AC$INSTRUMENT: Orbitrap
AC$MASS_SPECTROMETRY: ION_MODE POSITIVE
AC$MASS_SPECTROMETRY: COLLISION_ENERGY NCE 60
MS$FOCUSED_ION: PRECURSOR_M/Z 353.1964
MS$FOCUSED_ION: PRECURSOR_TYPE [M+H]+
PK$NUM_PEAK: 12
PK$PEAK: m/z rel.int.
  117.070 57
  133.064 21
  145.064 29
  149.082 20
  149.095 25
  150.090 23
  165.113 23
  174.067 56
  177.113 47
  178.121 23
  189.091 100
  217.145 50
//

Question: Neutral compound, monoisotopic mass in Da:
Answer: 352.1899
Question: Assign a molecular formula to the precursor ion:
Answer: C20H25N4O2+
Question: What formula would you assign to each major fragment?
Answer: 217.145 C12H17N4+, 189.091 C12H13O2+, 177.113 C9H13N4+, 165.113 C8H13N4+, 150.090 C7H10N4+, 149.095 C8H11N3+, 145.064 C10H9O+, 117.070 C9H9+
Question: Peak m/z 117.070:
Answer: C9H9+
Question: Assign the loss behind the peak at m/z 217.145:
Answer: C8H8O2
Question: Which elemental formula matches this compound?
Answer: C20H24N4O2
Question: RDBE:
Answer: 11
Question: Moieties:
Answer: aniline nitrogen; benzene ring; pyrrolidine; pyrimidine
Question: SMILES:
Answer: c1nc(N2CCCC2)cc(N2CCCC2c2ccc3c(c2)OCCO3)n1
